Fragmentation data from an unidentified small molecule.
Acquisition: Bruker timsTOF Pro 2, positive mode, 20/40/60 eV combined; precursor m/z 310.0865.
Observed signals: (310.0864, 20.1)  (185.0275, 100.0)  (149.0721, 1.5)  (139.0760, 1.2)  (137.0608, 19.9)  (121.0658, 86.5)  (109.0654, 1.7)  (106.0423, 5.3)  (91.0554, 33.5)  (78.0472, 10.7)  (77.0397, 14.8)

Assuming [M+H]+, subtracting the adduct gives 310.0865 - 1.0073 = 309.0792 Da for the neutral.
10 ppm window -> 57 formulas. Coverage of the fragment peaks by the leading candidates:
C14H11N7S -1.4 ppm, 100%
C8H10F3N7O3 -1.6 ppm, 100%
C13H15N3O4S +2.9 ppm, 100%
C16H12ClN5 +3.6 ppm, 100%
Fragment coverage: C13H15N3O4S equals C14H11N7S. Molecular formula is C13H15N3O4S (+2.9 ppm, RDBE 8).
Breaking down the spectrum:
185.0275 C8H9O3S+, loss of C5H7N3O
121.0658 C8H9O+, loss of C5H7N3O3S
91.0554 C7H7+, loss of C6H9N3O4S
78.0472 C6H6+, loss of C7H10N3O4S
77.0397 C6H5+, loss of C7H11N3O4S; phenyl
Fragment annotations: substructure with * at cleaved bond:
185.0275 *S(=O)(=O)c1ccc(OC)cc1C
121.0658 *c1ccc(OC)cc1C
91.0554 *c1ccc(*)c(C)c1
Here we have N-(5-cyclopropyl-1,3,4-oxadiazol-2-yl)-4-methoxy-2-methylbenzene-1-sulfonamide, C13H15N3O4S, whose SMILES is COc1ccc(S(=O)(=O)Nc2nnc(C3CC3)o2)c(C)c1.
